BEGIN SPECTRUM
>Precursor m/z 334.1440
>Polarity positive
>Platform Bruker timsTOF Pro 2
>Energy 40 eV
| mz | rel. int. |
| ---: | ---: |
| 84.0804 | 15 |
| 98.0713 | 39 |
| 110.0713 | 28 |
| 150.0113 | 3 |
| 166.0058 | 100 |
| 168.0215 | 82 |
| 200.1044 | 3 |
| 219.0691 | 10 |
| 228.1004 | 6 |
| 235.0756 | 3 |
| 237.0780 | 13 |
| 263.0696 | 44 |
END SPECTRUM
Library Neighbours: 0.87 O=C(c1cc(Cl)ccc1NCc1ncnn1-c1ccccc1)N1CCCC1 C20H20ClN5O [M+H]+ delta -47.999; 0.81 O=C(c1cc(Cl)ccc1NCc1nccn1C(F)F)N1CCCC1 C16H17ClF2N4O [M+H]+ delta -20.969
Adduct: [M+H]+
Candidate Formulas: C16H20ClN5O (+3.3 ppm), C10H22ClF2N5O3 (-3.6 ppm), C15H20N5O2P (+3.8 ppm), C19H16FN5 (-6.8 ppm); 55 CHNOPSFCl formulas within 10 ppm
Formula: C16H20ClN5O
Rdbe: 9
Smiles: Cc1nnc(CNc2ccc(Cl)cc2C(=O)N2CCCC2)n1C
